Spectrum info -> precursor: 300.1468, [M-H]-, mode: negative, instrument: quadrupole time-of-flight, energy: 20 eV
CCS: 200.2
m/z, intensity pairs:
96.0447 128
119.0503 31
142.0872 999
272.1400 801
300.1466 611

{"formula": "C15H19N5O2", "name": "3-ethoxy-N-{[4-(1H-1,2,3,4-tetrazol-5-yl)phenyl]methyl}cyclobutane-1-carboxamide", "smiles": "CCOC1CC(C(=O)NCc2ccc(-c3nnn[nH]3)cc2)C1"}
